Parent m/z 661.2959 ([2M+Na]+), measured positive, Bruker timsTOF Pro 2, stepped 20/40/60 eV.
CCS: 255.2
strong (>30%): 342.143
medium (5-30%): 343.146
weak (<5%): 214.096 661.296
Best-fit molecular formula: C16H21N3O4
Which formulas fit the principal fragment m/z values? 342.143 C16H21N3NaO4+
Suggested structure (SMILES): O1CCOC(C(=O)Nc2nc3ccccc3n2CCOC)C1C
